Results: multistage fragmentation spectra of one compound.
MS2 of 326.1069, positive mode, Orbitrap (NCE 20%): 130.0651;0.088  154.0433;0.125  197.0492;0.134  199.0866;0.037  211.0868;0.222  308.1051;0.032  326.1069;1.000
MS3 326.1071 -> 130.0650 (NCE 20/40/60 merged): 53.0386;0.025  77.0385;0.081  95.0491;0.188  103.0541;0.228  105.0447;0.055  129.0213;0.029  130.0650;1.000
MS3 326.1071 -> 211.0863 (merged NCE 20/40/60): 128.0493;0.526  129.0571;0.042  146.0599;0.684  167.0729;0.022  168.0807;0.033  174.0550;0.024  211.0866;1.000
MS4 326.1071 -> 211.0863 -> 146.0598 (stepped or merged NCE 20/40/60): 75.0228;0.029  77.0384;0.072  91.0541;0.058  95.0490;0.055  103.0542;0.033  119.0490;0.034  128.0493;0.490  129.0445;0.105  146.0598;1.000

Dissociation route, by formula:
C16H16N5OS+ -(C7H8N4OS)-> C9H8N+
C16H16N5OS+ -(C3H5N3S)-> C13H11N2O+
Question: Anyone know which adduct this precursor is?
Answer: [M+H]+
Question: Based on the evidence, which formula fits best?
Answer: C16H15N5OS
Question: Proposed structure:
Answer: Cc1nnc(N2CC(NC(=O)c3ccc4ccccc4n3)C2)s1
